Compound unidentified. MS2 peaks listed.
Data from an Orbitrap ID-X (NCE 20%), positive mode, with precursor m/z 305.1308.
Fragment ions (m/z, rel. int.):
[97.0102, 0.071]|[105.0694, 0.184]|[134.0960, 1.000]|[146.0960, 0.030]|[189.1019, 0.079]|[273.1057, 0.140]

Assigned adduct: [M+H]+. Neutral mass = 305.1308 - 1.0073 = 304.1235 Da.
A 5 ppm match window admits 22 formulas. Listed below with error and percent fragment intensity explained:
C11H21ClN6S -0.6 ppm, 91%
C16H20N2O2S -3.4 ppm, 100%
C7H22FN6O2PS -3.7 ppm, 95%
Highest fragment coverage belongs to C16H20N2O2S, which deviates by -3.4 ppm and has RDBE 8.
Main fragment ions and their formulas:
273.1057 C15H17N2OS+, loss of methanol (CH4O)
189.1019 C11H13N2O+, loss of C5H8OS
134.0960 C9H12N+, loss of C7H9NO2S
105.0694 C8H9+, loss of C8H12N2O2S
97.0102 C5H5S+, loss of C11H16N2O2
Taken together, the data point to COC(CNC(=O)NCc1cccs1)c1ccccc1C (C16H20N2O2S).
